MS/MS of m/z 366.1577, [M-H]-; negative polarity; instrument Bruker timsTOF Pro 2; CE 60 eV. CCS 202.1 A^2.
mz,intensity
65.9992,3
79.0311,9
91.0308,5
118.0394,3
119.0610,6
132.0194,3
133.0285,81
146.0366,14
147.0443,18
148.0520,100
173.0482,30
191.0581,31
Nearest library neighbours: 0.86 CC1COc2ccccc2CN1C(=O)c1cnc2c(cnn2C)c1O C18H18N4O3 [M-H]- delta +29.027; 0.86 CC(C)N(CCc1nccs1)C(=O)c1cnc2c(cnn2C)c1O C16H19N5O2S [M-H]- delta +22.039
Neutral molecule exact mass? 367.1644
Write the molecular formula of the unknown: C19H21N5O3
What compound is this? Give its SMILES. CC(C)C(=O)Nc1ccc(CNC(=O)c2cnc3c(cnn3C)c2O)cc1
